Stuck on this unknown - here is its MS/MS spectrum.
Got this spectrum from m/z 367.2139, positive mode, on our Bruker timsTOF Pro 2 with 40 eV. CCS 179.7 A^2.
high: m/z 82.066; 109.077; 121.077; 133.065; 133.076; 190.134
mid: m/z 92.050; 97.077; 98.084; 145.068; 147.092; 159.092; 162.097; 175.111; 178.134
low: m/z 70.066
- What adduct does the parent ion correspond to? [M+H]+
- Neutral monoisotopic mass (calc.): 366.2056
- Parent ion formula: C21H27N4O2+
- Product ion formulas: 190.134 C11H16N3+, 178.134 C10H16N3+, 147.092 C9H11N2+, 133.076 C8H9N2+, 133.065 C9H9O+, 121.077 C7H9N2+, 109.077 C6H9N2+, 82.066 C5H8N+
- What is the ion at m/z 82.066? C5H8N+
- Which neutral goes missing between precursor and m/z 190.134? C10H11NO2
- Anyone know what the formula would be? C21H26N4O2
- Calc. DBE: 11
- What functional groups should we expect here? amide; phenol; tertiary amine; aniline nitrogen; benzene ring; pyridine; piperazine
- Best-matching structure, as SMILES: CN1CCN(c2ncccc2CNC(=O)C2CCc3cccc(O)c32)CC1
- Compound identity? 7-hydroxy-N-{[2-(4-methylpiperazin-1-yl)pyridin-3-yl]methyl}-2,3-dihydro-1H-indene-1-carboxamide
